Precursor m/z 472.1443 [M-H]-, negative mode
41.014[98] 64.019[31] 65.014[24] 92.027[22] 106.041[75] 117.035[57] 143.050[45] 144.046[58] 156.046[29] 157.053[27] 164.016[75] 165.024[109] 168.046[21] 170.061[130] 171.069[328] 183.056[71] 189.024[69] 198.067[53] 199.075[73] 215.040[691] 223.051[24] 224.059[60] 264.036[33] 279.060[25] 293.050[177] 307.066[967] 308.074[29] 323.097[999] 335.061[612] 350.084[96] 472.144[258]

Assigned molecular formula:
C25H23N5O3S
Groups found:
amide, methoxy, benzene ring, thiophene
Annotated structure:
n1c(-c2cccs2)nc2n1C(c1ccccc1OC)C(C(=O)Nc1ccc(OC)cc1)=C(C)N2
Instrument:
Orbitrap ID-X, MSn scans merged into one pseudo-MS2
Energy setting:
merged NCE 20/30/40/60
